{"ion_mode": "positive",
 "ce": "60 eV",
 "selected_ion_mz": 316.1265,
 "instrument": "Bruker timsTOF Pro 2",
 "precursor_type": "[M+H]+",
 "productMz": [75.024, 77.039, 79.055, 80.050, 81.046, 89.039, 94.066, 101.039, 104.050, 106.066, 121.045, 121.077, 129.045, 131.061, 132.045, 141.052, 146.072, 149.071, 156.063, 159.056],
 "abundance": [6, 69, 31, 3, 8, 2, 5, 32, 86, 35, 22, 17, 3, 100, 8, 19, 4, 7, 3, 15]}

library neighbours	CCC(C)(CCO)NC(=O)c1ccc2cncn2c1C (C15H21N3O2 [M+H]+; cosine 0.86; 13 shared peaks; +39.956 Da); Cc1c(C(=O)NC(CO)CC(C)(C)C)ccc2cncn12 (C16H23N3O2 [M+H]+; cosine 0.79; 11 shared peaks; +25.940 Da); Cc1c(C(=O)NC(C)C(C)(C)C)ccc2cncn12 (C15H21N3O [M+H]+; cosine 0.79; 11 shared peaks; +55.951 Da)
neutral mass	315.1183
formula	C17H15F2N3O
groups	amide; benzene ring; pyridine; imidazole; aryl fluoride
smiles	Cc1c(C(=O)NC(C)c2ccc(F)cc2F)ccc2cncn12
